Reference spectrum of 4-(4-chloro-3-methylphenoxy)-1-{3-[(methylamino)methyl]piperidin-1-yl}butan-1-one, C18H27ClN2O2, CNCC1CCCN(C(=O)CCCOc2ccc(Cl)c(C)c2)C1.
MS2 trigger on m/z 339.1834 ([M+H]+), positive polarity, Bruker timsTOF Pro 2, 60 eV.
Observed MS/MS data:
69.034,14(C4H5O+) 70.066,8(C4H8N+) 71.050,8(C4H7O+) 82.066,15(C5H8N+) 84.081,27(C5H10N+) 91.055,14(C7H7+) 96.081,10(C6H10N+) 97.089,8(C6H11N+) 98.097,100(C6H12N+) 125.016,16(C7H6Cl+) 127.032,8(C7H8Cl+) 129.070,8(C10H9+) 130.077,11(C10H10+) 154.123,7(C9H16NO+) 155.026,45(C8H8ClO+) 158.073,7
Ion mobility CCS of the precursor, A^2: 174.0
